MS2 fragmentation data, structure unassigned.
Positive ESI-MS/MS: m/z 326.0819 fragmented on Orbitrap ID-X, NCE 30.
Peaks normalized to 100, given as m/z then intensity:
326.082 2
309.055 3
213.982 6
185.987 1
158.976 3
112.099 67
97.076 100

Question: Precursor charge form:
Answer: [M+H]+
Question: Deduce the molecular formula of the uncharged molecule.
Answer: C15H17Cl2N3O
Question: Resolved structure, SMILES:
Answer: COc1c(C(C#N)N2N=C(C)CC2(C)C)ccc(Cl)c1Cl
